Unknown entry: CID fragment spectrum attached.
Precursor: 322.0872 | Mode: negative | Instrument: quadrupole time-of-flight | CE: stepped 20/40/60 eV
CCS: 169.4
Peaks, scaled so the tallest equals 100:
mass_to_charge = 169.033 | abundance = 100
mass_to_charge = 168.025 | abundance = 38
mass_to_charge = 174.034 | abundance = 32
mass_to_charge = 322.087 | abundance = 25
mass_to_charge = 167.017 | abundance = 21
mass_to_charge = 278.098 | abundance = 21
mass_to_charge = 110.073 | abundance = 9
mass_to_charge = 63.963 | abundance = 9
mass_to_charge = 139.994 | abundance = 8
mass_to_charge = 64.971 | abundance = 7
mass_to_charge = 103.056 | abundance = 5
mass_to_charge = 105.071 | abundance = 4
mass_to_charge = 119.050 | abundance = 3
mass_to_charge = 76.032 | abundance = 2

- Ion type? [M-H]-
- Monoisotopic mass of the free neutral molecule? 323.0940
- Composition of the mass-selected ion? C14H16N3O4S-
- Fragment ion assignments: 174.034 C5H8N3O2S-, 169.033 C8H9O2S-, 167.017 C8H7O2S-
- Suggest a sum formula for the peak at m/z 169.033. C8H9O2S-
- What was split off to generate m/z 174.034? C9H8O2
- Give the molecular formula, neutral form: C14H17N3O4S
- What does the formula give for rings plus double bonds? 8
- What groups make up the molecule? carboxylic acid, sulfonamide, benzene ring, pyrazole
- Structure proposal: CCc1ccc(S(=O)(=O)N(C)c2cnn(C)c2)cc1C(=O)O
